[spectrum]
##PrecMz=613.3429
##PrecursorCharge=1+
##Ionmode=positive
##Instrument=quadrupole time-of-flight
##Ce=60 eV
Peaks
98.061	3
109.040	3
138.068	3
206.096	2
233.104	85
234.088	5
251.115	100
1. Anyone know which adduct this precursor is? [2M+H]+
2. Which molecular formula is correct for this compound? C15H22N4O3
3. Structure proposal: COc1cc(C(=O)NCC2CC(=O)N(C(C)(C)C)C2)ncn1
